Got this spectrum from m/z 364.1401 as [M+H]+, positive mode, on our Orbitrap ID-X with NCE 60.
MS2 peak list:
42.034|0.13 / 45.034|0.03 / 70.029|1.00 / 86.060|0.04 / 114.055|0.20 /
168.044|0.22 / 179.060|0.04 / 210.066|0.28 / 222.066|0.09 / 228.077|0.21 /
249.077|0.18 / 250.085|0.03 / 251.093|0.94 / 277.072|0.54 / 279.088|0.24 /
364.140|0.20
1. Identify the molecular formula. C19H17N5O3
2. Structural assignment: Nc1nc2cc(-c3ccc4ncc(C(=O)N5CCOCC5)n4c3)ccc2o1
3. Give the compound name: Serabelisib
